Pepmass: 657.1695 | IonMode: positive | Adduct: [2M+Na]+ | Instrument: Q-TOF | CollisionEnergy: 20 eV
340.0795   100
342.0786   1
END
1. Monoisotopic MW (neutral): 317.0897
2. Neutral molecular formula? C14H17F2NO3S
3. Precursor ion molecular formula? C28H34F4N2NaO6S2+
